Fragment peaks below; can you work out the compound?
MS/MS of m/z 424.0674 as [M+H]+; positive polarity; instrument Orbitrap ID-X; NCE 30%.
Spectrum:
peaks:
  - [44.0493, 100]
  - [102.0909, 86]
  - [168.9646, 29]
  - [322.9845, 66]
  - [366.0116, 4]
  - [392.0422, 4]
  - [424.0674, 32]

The [M+H]+ assignment implies a neutral mass of 424.0674 - 1.0073 = 423.0601 Da.
The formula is C18H22BrN3O2S (-3.5 ppm, RDBE 9).
Fragment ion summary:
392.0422 C17H19BrN3OS+, loss of methanol (CH4O)
322.9845 C13H12BrN2OS+, loss of C5H11NO
168.9646 C7H6Br+, loss of C11H17N3O2S
102.0909 C5H12NO+, loss of C13H11BrN2OS
44.0493 C2H6N+, loss of C16H17BrN2O2S
Bond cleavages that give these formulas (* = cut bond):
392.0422 *CCCN1CCc2[nH]c(SCc3cccc(Br)c3)nc(=O)c2C1
168.9646 *Cc1cccc(Br)c1
Match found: C18H22BrN3O2S / COCCCN1CCc2[nH]c(SCc3cccc(Br)c3)nc(=O)c2C1
